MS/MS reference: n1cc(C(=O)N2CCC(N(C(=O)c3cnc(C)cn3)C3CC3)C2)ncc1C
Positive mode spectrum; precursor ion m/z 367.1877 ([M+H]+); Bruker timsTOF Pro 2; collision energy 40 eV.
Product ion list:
DOMINANT, above 30% of base peak: 93.0450 [C5H5N2+] 121.0402 [C6H5N2O+]
INTERMEDIATE, 5-30%: 172.0878 [C10H10N3+] 190.0984 [C10H12N3O+]
MINOR, below 5%: 111.0557 145.0768 150.0665 [C7H8N3O+] 160.0874 [C9H10N3+] 173.0717 [C10H9N2O+] 203.1071
CCS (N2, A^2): 189.3
